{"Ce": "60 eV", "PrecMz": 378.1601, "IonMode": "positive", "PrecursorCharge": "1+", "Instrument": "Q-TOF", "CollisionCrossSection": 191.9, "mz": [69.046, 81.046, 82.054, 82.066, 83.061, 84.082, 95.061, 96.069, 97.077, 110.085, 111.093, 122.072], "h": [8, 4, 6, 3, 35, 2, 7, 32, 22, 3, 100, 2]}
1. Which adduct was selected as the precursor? [M+H]+
2. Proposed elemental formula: C17H23N5O3S
3. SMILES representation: CCN1CCN(S(=O)(=O)c2ccc(C(=O)NC)cc2)CC1c1ncc[nH]1
